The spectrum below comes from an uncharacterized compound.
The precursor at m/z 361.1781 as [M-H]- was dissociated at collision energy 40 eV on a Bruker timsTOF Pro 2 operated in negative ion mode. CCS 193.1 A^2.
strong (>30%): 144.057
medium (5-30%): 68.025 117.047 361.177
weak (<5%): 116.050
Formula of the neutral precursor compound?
C20H22N6O
Structure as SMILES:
CN1CCN(c2ccccc2NC(=O)c2ccc(-n3cncn3)cc2)CC1
